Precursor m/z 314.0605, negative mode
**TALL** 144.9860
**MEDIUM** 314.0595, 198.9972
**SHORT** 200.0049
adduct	[M-H]-
candidate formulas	C13H7F2N7O (-0.8 ppm), C14H15ClFNO4 (+1.3 ppm), C17H14ClNO3 (+4.9 ppm), C14H16Cl2FN3 (-8.7 ppm), C11H19ClFNO4S (-9.4 ppm); 64 CHNOPSFCl formulas within 10 ppm
formula	C14H15ClFNO4
smiles	CC(Oc1ccc(F)cc1Cl)C(=O)N1CCCC1C(=O)O
instrument	Bruker timsTOF Pro 2
collision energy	20 eV
ccs	248.6
